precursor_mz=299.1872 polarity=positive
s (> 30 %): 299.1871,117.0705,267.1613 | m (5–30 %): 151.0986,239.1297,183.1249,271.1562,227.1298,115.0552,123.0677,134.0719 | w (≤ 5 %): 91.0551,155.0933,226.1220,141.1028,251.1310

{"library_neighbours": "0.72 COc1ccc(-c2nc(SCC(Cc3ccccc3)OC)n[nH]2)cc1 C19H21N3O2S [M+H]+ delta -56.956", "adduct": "[M+H]+", "neutral_mass": "298.1794", "candidate_formulas": "C17H22N4O (+1.9 ppm), C17H30S2 (+3.5 ppm), C12H22F4N4 (+6.3 ppm), C16H26O5 (+6.4 ppm), C11H27ClN4O3 (+9.2 ppm); 18 CHNOPSFCl formulas within 10 ppm", "formula": "C17H22N4O", "precursor_ion": "C17H23N4O+", "fragments": "271.1562 C15H19N4O+; 267.1613 C16H19N4+; 239.1297 C14H15N4+; 227.1298 C13H15N4+; 183.1249 C8H15N4O+; 151.0986 C7H11N4+; 117.0705 C9H9+; 115.0552 C9H7+", "neutral_losses": "C2H4 (ethylene) to 271.1562, CH4O (methanol) to 267.1613", "diagnostic_ions": "91.0551 = benzyl/tropylium", "smiles": "COC1CCN(c2nnc(C3CCc4ccccc43)n2C)C1", "instrument": "Bruker timsTOF Pro 2", "collision_energy": "40 eV", "ccs": "172.5"}
